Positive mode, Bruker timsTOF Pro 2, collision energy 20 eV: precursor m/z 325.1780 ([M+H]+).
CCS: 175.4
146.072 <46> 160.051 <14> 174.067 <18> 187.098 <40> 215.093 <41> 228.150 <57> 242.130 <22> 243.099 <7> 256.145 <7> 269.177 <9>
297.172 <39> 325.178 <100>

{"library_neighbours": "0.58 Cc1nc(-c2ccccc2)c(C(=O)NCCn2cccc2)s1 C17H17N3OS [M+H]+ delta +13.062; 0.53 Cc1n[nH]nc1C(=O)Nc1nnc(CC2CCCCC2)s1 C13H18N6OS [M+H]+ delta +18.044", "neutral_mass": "324.1699", "formula": "C17H20N6O", "precursor_ion": "C17H21N6O+", "fragments": "242.130 C14H16N3O+; 228.150 C14H18N3+; 174.067 C9H8N3O+; 160.051 C8H6N3O+; 146.072 C8H8N3+", "smiles": "O=C(Cn1ccnn1)Nc1nc2ccccc2n1C1CCCCC1"}
